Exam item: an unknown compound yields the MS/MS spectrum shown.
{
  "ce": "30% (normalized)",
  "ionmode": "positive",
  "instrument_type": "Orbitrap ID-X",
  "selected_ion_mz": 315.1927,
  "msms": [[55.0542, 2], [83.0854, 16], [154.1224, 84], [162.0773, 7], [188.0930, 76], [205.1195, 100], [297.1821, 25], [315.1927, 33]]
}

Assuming [M+H]+, subtracting the adduct gives 315.1927 - 1.0073 = 314.1854 Da for the neutral.
Against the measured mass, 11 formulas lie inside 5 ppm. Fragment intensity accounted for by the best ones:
C16H22N6O -0.3 ppm, 100%
C18H25F3O -1.0 ppm, 46%
C13H23FN6O2 -3.9 ppm, 41%
C15H26N2O5 +4.0 ppm, 41%
No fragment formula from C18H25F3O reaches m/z 154.1224, yet C16H22N6O explains it as C9H16NO+.
We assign C16H22N6O, which fits the MS/MS peaks best (-0.3 ppm; RDBE = 9).
How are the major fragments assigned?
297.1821 C16H21N6+, loss of water (H2O)
205.1195 C9H13N6+, loss of C7H10O
188.0930 C9H10N5+, loss of C7H13NO
162.0773 C7H8N5+, loss of C9H15NO
154.1224 C9H16NO+, loss of C7H7N5
83.0854 C6H11+, loss of C10H12N6O
Matched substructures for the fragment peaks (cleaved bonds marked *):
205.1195 *NCCNc1ccc(-n2cccn2)nn1
188.0930 *CCNc1ccc(-n2cccn2)nn1
162.0773 *Nc1ccc(-n2cccn2)nn1
154.1224 *CCNC(=O)C1CCCCC1
Here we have N-(2-((6-(1H-pyrazol-1-yl)pyridazin-3-yl)amino)ethyl)cyclohexanecarboxamide, C16H22N6O, whose SMILES is O=C(NCCNc1ccc(-n2cccn2)nn1)C1CCCCC1.
